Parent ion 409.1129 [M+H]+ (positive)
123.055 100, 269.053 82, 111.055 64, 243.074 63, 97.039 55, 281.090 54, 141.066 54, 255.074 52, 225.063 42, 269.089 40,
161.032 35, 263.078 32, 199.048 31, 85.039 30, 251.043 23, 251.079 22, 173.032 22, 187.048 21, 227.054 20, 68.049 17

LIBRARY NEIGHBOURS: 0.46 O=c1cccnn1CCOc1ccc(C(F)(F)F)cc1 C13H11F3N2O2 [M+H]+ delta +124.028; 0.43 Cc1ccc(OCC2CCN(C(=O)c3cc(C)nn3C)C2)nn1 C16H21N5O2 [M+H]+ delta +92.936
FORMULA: C18H15F3N4O4
PRECURSOR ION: C18H16F3N4O4+
GROUPS: ketone; aniline nitrogen; carbamate; benzene ring; aryl fluoride
NAME: Contezolid
SMILES: O=C1C=CN(c2c(F)cc(N3CC(CNc4ccon4)OC3=O)c(F)c2F)CC1
INSTRUMENT: Orbitrap ID-X
COLLISION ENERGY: NCE 45%
